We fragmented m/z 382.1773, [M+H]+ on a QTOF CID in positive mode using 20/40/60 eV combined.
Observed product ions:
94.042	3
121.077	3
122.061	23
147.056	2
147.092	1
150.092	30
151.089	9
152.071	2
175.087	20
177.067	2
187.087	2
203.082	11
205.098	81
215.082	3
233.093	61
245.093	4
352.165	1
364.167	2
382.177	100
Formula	C21H23N3O4
Groups	amide, lactam, benzene ring, pyridine
Name	1-(4-ethoxyphenyl)-5-oxo-N-{5H,7H,8H-pyrano[4,3-b]pyridin-3-yl}pyrrolidine-3-carboxamide
Smiles	CCOc1ccc(N2CC(C(=O)Nc3cnc4c(c3)COCC4)CC2=O)cc1
